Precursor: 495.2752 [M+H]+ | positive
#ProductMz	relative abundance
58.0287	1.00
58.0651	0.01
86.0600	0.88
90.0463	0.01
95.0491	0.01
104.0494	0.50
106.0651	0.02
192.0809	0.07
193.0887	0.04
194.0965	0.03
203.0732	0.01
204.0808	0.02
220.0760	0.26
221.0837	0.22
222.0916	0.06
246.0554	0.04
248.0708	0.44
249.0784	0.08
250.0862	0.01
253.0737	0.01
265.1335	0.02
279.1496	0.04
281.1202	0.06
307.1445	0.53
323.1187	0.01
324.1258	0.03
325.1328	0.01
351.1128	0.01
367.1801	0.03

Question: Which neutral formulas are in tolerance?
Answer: C31H34N4O2 (-0.5 ppm), C18H36ClF5N8 (+1.5 ppm), C24H31FN10O (+2.6 ppm), C27H30N10 (+4.9 ppm); 87 CHNOPSFCl formulas within 5 ppm
Question: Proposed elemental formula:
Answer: C31H34N4O2
Question: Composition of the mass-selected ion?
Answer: C31H35N4O2+
Question: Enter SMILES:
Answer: CCN(C)C(=O)c1ccc2c(C(=Nc3ccc(CN4CCCCC4)cc3)c3ccccc3)c(O)[nH]c2c1
Question: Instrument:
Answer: Orbitrap ID-X
Question: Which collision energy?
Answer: NCE 60
